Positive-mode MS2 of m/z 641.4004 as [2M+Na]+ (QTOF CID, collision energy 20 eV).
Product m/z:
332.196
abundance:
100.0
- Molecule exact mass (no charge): 309.2052
- Composition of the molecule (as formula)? C16H27N3O3
- How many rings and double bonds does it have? 5
